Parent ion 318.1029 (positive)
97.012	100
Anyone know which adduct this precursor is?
[M+H]+
Formulas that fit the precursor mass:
C9H18F3N5S2 (+0.2 ppm), C14H15N5O2S (+3.1 ppm), C10H15N5O7 (-4.8 ppm); 57 CHNOPSFCl formulas within 10 ppm
Which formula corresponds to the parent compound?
C14H15N5O2S
Count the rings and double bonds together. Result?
10
In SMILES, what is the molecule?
OC(COCc1cccs1)Cn1nnnc1-c1ccccn1
Identified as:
1-[5-(pyridin-2-yl)-1H-1,2,3,4-tetrazol-1-yl]-3-[(thiophen-2-yl)methoxy]propan-2-ol
Instrument:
Bruker timsTOF Pro 2
Collision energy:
40 eV
CCS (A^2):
170.5
